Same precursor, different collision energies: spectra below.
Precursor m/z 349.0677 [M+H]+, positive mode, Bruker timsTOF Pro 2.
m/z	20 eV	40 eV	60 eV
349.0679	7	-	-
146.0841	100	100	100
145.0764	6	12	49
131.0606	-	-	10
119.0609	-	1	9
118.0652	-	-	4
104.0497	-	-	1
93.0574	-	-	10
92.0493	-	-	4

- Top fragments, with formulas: 146.0841 C9H10N2+; 145.0764 C9H9N2+
- Neutral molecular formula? C16H16N2O3S2
- Resolved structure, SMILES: Cc1cccn2cc(CS(=O)c3ccccc3S(C)(=O)=O)nc12
